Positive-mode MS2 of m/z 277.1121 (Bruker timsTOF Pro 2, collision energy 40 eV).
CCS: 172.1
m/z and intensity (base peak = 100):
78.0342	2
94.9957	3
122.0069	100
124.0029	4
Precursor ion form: [M+H]+
What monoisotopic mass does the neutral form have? 276.1045
Composition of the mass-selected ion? C13H17N4OS+
Which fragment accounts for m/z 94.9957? C5H3S+
Which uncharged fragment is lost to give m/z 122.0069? C7H13N3O
Predicted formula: C13H16N4OS
How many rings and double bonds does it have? 8
Structural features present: nitrile; thiophene
Enter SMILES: c1(CNc2nnc(CC(C)(C)C)o2)cc(C#N)cs1
